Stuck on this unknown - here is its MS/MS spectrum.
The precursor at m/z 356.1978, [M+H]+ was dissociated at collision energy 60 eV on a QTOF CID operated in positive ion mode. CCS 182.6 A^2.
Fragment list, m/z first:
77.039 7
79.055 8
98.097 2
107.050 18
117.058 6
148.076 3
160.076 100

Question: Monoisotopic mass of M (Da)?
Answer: 355.1896
Question: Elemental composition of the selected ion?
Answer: C20H26N3O3+
Question: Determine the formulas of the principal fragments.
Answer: 160.076 C10H10NO+; 107.050 C7H7O+; 79.055 C6H7+
Question: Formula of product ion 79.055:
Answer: C6H7+
Question: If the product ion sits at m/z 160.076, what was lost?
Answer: C10H16N2O2
Question: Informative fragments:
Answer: 77.039 = phenyl
Question: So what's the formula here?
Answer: C20H25N3O3
Question: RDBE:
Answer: 10
Question: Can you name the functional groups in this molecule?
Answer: amide; lactam; benzene ring
Question: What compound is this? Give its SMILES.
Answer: Cc1cccc2oc(CCNC(=O)C3CC(=O)N(C4CCCC4)C3)nc12
